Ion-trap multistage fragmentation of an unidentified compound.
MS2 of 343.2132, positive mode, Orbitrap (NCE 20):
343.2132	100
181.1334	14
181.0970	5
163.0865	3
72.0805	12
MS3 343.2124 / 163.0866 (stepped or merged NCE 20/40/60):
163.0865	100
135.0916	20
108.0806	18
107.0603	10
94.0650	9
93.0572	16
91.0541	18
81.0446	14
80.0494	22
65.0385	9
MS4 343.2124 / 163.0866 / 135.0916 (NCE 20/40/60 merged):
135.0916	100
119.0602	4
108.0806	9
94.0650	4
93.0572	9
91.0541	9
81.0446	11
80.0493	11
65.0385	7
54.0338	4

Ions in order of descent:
C19H27N4O2+, minus C10H16N2O gives C9H11N2O+, minus CO gives C8H11N2+
Adduct	[M+H]+
Formula	C19H26N4O2
Smiles	CN(C)CCOc1ccc(NC(=O)c2n[nH]c3c2CCCCC3)cc1
